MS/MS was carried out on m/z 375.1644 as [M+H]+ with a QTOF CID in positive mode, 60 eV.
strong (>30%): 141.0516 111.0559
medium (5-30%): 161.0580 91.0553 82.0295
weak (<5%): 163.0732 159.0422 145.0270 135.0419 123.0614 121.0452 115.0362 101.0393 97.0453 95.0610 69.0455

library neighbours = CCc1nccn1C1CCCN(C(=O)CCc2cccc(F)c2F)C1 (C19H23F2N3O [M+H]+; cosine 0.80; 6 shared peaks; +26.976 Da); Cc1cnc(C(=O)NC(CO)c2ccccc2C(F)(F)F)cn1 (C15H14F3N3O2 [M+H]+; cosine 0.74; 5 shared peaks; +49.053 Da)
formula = C16H21F3N4O3
fragments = 161.0580 C8H8F3+, 159.0422 C8H6F3+, 141.0516 C8H7F2+, 115.0362 C3H6F3O+
groups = methoxy; urea; trifluoromethyl
smiles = COC1(C(F)(F)F)CC2CC1CC2NC(=O)N1CC(c2nc(C)no2)C1
